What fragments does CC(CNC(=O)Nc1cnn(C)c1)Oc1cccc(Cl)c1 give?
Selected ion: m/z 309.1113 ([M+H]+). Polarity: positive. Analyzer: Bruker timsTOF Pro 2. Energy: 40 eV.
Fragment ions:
[(124.051,999) (81.045,88) (96.056,75) (97.040,41) (82.052,40) (97.064,35) (98.072,32) (69.045,31) (107.024,24) (71.060,20)]
Ion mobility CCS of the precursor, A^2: 172.5
